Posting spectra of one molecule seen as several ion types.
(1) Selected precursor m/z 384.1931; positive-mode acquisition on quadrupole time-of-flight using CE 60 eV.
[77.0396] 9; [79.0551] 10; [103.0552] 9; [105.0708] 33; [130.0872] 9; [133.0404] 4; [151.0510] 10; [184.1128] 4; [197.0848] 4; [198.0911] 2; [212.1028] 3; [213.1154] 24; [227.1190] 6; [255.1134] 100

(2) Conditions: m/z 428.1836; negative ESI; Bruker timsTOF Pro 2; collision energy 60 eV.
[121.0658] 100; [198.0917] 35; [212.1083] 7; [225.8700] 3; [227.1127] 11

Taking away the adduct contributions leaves 383.1858 from 384.1931 as [M+H]+, 383.1854 from 428.1836 as [M+HCOO]-.
Q: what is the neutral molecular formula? C21H25N3O4. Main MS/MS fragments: from the [M+HCOO]- precursor, 212.1083 C14H14NO-; 198.0917 C13H12NO-; 121.0658 C8H9O-. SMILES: Cc1cccc(Oc2cc(CNC(=O)N3CC4COCC(C3)O4)ccn2)c1C. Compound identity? N-{[2-(2,3-dimethylphenoxy)pyridin-4-yl]methyl}-3,9-dioxa-7-azabicyclo[3.3.1]nonane-7-carboxamide.
